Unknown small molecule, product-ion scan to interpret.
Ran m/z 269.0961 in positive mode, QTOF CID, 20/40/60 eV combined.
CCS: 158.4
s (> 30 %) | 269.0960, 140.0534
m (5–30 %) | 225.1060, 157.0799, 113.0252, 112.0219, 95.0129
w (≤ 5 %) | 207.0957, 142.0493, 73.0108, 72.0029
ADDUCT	[M+H]+
NEUTRAL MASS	268.0882
FRAGMENTS	225.1060 C11H17N2OS+; 207.0957 C11H15N2S+; 157.0799 C7H13N2S+; 142.0493 C6H8NO3+; 140.0534 C7H10NS+; 112.0219 C5H6NS+; 95.0129 C5H3O2+
FORMULA	C12H16N2O3S
RDBE	6
GROUPS	carboxylic acid; amide; thiazole
SMILES	Cc1csc(CCCNC(=O)C2(C(=O)O)CC2)n1
